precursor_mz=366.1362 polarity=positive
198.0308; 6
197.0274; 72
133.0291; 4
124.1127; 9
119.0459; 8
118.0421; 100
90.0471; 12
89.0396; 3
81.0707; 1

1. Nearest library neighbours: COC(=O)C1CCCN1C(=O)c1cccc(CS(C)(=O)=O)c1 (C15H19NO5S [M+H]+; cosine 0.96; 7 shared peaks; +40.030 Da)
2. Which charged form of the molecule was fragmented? [M+H]+
3. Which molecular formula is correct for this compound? C18H23NO5S
4. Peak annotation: 197.0274 C9H9O3S+; 124.1127 C8H14N+; 118.0421 C8H6O+; 90.0471 C7H6+
5. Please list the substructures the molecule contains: carboxylic acid; amide; sulfone; benzene ring; pyrrolidine
6. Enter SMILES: CS(=O)(=O)Cc1ccc(C(=O)N2C(C(=O)O)CC3CCCCC32)cc1
7. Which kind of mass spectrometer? Bruker timsTOF Pro 2
8. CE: 40 eV
9. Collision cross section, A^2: 186.5
